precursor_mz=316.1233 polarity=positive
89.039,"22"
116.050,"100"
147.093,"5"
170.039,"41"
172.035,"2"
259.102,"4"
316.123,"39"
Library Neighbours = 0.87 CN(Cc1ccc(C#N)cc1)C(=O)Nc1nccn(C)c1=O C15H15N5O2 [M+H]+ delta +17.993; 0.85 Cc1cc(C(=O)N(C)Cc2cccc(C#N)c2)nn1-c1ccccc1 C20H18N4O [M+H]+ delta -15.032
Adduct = [M+H]+
Formula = C15H17N5OS
Fragments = 170.039 C6H8N3OS+; 116.050 C8H6N+; 89.039 C7H5+
Groups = nitrile, urea, benzene ring
Smiles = CCCc1nsc(NC(=O)N(C)Cc2ccc(C#N)cc2)n1
Instrument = Bruker timsTOF Pro 2
Collision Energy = 20/40/60 eV combined
Ccs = 180.1
